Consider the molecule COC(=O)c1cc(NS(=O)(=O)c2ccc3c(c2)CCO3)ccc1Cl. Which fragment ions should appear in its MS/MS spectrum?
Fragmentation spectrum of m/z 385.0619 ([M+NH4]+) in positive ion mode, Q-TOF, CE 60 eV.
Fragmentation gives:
strong (>30%): 91.055 [C7H7+] 119.050 [C8H7O+] 125.004 [C6H5OS+] 126.010 [C6H5ClN+] 135.044 [C8H7O2+] 154.006 [C7H5ClNO+]
medium (5-30%): 90.034 [C6H4N+] 149.048
